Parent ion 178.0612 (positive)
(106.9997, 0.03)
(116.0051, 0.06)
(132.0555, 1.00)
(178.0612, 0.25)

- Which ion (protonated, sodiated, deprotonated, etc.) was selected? [M+H]+
- What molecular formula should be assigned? C8H7N3O2
- Determine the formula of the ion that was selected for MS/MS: C8H8N3O2+
- Which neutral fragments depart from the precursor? CH2O2 (formic acid (or H2O + CO)) to 132.0555
- Propose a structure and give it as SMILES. O=C(O)Cn1ncc2cccnc21
- Instrument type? Orbitrap ID-X
- CE: NCE 20%
